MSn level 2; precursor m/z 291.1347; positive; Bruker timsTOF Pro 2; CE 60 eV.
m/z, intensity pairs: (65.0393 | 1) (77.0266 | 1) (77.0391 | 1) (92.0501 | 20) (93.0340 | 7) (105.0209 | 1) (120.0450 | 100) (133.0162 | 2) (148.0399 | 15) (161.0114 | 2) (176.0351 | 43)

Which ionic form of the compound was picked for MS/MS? [M+H]+
Molecular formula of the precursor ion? C15H19N2O4+
Empirical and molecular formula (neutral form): C15H18N2O4
Deduced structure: Cn1c(=O)oc2c(C(=O)NCC3CCCOC3)cccc21
